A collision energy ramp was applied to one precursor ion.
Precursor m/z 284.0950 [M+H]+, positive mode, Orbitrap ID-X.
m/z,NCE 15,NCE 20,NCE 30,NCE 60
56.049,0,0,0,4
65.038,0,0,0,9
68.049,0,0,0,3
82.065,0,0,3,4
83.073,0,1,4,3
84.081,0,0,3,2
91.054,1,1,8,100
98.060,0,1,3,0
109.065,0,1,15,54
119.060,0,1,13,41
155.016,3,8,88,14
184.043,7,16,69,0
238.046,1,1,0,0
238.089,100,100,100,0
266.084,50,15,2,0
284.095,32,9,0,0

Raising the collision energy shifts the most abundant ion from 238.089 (C12H16NO2S+) to 91.054 (C7H7+).
{"fragments": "266.084 C13H16NO3S+; 238.089 C12H16NO2S+; 184.043 C8H10NO2S+; 155.016 C7H7O2S+; 91.054 C7H7+", "formula": "C13H17NO4S", "smiles": "Cc1ccc(S(=O)(=O)N2CCCC(C(=O)O)C2)cc1"}
